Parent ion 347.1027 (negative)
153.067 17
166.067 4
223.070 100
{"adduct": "[M-H]-", "neutral_mass": "348.1097", "formula": "C15H16F4N2O3", "fragments": "223.070 C8H10F3N2O2-; 166.067 C9H9FNO-; 153.067 C7H9N2O2-", "smiles": "CC(C)(NC(=O)C(F)(F)F)C(=O)N1CCOc2cccc(F)c2C1", "instrument": "Bruker timsTOF Pro 2", "collision_energy": "20 eV", "ccs": "167.6"}
